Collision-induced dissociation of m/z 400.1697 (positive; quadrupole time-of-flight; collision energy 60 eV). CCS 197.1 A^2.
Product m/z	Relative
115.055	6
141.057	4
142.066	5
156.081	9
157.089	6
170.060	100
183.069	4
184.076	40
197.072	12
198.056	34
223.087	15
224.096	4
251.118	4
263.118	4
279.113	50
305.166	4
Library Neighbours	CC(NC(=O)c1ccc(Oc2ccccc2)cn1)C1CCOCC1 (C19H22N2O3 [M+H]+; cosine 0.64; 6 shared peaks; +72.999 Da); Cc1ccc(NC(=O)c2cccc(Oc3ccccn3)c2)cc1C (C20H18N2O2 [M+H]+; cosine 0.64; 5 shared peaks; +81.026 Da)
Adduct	[M+H]+
Candidate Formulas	C16H28F2NO6P (+0.5 ppm), C21H25N3O3S (+1.9 ppm), C16H25F4N3O2S (+5.2 ppm), C18H27Cl2N5O (+7.9 ppm); 106 CHNOPSFCl formulas within 10 ppm
Formula	C21H25N3O3S
Smiles	CN=S1(=O)CCCC2(CCCN2C(=O)c2cccc(Oc3ccccn3)c2)C1
